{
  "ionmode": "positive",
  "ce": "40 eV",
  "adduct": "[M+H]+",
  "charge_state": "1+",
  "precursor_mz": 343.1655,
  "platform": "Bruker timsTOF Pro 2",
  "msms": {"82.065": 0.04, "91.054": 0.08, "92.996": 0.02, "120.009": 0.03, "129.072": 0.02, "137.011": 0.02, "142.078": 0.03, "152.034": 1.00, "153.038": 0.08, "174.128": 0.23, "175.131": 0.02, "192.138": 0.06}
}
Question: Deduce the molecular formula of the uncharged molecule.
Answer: C19H22N2O4
Question: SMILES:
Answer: COc1cc(=O)[nH]cc1C(=O)N1CCCC(CO)(c2ccccc2)C1
